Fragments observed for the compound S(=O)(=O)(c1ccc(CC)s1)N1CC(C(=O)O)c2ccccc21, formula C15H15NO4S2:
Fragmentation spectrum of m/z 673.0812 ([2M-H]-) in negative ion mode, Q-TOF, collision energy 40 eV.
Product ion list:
strong (>30%): 174.989 [C6H7O2S2-] 292.047 [C14H14NO2S2-]
medium (5-30%): 111.028 [C6H7S-]
weak (<5%): 336.037 [C15H14NO4S2-]
CCS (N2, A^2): 231.1
